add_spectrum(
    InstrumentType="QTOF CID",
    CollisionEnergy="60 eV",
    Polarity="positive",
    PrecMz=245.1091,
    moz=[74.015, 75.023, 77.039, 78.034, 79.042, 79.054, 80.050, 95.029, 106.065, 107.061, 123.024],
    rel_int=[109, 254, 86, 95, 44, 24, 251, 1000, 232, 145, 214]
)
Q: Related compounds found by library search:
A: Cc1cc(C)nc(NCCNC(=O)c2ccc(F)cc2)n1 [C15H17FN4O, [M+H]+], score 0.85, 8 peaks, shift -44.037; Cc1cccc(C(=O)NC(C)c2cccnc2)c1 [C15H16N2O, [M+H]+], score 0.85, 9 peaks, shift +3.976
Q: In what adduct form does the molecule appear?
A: [M+H]+
Q: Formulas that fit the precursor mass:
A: C14H13FN2O (+2.6 ppm), C6H17FN4O3S (+5.3 ppm), C9H19F2O3P (-8.9 ppm); 15 CHNOPSFCl formulas within 10 ppm
Q: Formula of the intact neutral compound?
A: C14H13FN2O
Q: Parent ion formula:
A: C14H14FN2O+
Q: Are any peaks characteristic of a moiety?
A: 77.039 = phenyl
Q: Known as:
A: 4-fluoro-N-[1-(pyridin-3-yl)ethyl]benzamide
Q: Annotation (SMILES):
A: c1(C(C)NC(=O)c2ccc(F)cc2)cccnc1
